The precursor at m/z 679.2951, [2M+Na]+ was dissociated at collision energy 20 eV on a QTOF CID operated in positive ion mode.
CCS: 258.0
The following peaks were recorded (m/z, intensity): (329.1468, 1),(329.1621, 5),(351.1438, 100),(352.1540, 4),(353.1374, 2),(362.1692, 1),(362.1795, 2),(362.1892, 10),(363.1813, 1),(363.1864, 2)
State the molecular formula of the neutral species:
C17H20N4O3
